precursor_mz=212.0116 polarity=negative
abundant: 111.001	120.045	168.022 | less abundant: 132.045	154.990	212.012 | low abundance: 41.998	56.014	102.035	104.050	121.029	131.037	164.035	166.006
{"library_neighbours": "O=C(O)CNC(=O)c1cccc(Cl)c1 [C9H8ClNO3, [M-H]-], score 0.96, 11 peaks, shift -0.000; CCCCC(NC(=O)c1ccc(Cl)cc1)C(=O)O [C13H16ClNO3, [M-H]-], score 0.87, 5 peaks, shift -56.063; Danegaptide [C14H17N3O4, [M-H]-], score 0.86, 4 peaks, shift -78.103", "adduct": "[M-H]-", "formula": "C9H8ClNO3", "class": "Organic acids and derivatives > Carboxylic acids and derivatives", "smiles": "O=C(O)CNC(=O)c1ccc(Cl)cc1", "instrument": "Orbitrap ID-X", "collision_energy": "30% (normalized)"}
